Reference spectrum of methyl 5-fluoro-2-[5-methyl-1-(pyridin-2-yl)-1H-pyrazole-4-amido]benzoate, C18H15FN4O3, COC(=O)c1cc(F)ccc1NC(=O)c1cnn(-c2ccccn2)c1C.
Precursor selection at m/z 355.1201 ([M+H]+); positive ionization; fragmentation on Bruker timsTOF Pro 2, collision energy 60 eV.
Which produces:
M/Z, rel_int, assignment
78.034, 1.00, C5H4N+
186.067, 0.51, 
145.040, 0.37, 
108.025, 0.24, C6H3FN+
164.015, 0.16, C8H3FNO2+
131.061, 0.14, 
119.061, 0.06, 
105.045, 0.05, 
158.072, 0.05, C9H8N3+
130.066, 0.04, 
117.045, 0.03, 
117.058, 0.02, 
Collision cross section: 184.8
